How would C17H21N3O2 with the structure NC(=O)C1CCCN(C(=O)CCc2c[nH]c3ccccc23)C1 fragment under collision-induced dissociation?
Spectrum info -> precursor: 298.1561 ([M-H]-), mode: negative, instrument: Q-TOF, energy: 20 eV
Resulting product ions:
* 298.1567[100] C17H20N3O2-
* 169.0983[66] C8H13N2O2-
* 127.0882[42] C6H11N2O-
* 116.0505[20] C8H6N-
CCS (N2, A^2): 163.6
